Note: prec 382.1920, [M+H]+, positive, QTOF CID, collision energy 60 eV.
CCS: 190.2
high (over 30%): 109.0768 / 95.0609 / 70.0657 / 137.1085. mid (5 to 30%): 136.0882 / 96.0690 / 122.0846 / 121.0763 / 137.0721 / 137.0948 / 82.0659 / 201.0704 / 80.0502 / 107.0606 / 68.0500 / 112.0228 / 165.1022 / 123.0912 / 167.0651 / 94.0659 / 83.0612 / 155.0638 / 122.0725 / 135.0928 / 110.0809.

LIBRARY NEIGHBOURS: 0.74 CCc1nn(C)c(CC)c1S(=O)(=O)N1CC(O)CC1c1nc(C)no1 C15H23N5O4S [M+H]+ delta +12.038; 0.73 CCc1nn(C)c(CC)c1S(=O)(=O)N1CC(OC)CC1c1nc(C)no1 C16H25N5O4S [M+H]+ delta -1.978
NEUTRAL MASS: 381.1835
FORMULA: C17H27N5O3S
SMILES: CCc1nn(C)c(CC)c1S(=O)(=O)NC1CCCOC1c1cnn(C)c1
NAME: 3,5-diethyl-1-methyl-N-[(2R,3S)-2-(1-methyl-1H-pyrazol-4-yl)oxan-3-yl]-1H-pyrazole-4-sulfonamide
